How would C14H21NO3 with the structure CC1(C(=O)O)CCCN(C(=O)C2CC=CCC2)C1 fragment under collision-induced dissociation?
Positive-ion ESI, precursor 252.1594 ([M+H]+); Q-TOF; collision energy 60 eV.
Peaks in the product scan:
(66.046 0.03) = C5H6+,(68.049 0.04) = C4H6N+,(69.071 0.02) = C5H9+,(70.066 0.27) = C4H8N+,(77.039 0.27) = C6H5+,(79.055 1.00) = C6H7+,(81.070 0.90) = C6H9+,(82.066 0.03) = C5H8N+,(83.074 0.09) = C5H9N+,(96.044 0.03) = C5H6NO+,(96.081 0.05) = C6H10N+,(98.097 0.80) = C6H12N+
CCS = 154.4
